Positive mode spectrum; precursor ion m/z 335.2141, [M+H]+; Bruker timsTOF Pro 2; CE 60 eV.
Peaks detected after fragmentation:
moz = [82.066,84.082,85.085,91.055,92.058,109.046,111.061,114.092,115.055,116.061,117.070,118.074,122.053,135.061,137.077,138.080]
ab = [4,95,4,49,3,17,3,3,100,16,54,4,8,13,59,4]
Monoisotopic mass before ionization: 334.2057
What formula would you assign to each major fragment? 137.077 C9H10F+; 135.061 C9H8F+; 115.055 C9H7+; 109.046 C7H6F+; 84.082 C5H10N+
Molecular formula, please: C19H27FN2O2
RDBE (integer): 7
Assigned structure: C1CCN(C(=O)NC(C)c2ccc(F)c(C)c2)CC1OC1CCC1
